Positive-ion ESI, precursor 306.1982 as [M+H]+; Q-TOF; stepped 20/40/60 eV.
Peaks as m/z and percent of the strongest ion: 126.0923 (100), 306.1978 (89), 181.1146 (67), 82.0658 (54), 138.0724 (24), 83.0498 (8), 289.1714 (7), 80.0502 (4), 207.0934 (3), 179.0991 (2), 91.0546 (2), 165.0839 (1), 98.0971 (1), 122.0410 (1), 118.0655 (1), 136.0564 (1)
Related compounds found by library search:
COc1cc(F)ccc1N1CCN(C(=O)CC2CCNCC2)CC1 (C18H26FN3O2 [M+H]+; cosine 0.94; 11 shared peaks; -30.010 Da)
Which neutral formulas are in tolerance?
C17H24FN3O (+1.9 ppm), C15H29FNO2P (-3.5 ppm), C9H23N9O3 (-4.8 ppm), C12H27N5O2S (+7.8 ppm), C14H28FN3OS (-9.1 ppm); 13 CHNOPSFCl formulas within 10 ppm
Predicted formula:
C17H24FN3O
Which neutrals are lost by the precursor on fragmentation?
H3N (ammonia) to 289.1714
Does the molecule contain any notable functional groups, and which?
amide, secondary amine, aniline nitrogen, benzene ring, piperidine, piperazine, aryl fluoride
Candidate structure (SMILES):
c1cccc(N2CCN(C(=O)CC3CCNCC3)CC2)c1F
